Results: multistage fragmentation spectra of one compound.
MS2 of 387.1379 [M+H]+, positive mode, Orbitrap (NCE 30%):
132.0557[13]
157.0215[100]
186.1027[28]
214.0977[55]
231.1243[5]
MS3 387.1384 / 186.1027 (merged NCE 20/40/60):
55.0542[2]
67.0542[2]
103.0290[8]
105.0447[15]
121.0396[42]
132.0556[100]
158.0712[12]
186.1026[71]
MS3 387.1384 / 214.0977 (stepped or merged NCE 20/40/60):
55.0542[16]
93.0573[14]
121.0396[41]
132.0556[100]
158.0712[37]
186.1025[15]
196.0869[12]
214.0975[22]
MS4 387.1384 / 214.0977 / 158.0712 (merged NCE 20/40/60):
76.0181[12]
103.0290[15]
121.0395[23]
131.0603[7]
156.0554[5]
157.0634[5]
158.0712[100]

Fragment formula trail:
C20H21ClFN4O+, minus C9H9ClFNO gives C11H12N3+
C20H21ClFN4O+, minus C8H9ClFN gives C12H12N3O+, minus C3H4O gives C9H8N3+
1. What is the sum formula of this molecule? C20H20ClFN4O
2. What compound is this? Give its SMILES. N1(c2ccc(C#N)cn2)CCC(C(=O)NC(C)c2ccc(Cl)c(F)c2)CC1
